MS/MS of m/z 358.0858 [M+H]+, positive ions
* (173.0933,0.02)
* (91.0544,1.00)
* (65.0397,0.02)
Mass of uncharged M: 357.0783. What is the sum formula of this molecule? C17H15N3O4S. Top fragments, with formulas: 91.0544 C7H7+. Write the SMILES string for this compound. O=C(O)c1ccc(S(=O)(=O)Nc2cnn(Cc3ccccc3)c2)cc1. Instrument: Bruker timsTOF Pro 2. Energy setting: 40 eV. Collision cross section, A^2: 188.3.
